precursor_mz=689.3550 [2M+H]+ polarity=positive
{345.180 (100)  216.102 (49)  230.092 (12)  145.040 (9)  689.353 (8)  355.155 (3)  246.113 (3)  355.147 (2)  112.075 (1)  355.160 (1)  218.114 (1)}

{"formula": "C19H24N2O4", "fragments": "345.180 C19H25N2O4+; 216.102 C13H14NO2+; 145.040 C8H5N2O+", "smiles": "O=C(O)C1CCN(C(=O)c2ccc(CN3CCCCC3=O)cc2)CC1", "name": "1-{4-[(2-oxopiperidin-1-yl)methyl]benzoyl}piperidine-4-carboxylic acid", "instrument": "Bruker timsTOF Pro 2", "collision_energy": "stepped 20/40/60 eV", "ccs": "259.0"}
